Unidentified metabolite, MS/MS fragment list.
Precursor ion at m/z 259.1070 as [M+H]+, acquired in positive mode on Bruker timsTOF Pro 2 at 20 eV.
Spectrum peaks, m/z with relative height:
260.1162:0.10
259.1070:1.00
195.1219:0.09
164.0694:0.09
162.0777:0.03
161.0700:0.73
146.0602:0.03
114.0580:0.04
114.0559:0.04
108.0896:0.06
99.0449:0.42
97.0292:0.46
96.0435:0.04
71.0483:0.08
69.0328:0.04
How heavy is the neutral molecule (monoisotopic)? 258.1004
Precursor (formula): C14H15N2O3+
Identify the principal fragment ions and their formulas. 161.0700 C9H9N2O+; 71.0483 C4H7O+; 69.0328 C4H5O+
Q: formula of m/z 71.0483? C4H7O+
What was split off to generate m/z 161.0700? C5H6O2
Predicted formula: C14H14N2O3
Calculate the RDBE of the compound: 9
Which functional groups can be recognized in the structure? benzene ring
Structure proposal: c1cc2c(cc1-c1noc(C3CCOC3)n1)CCO2
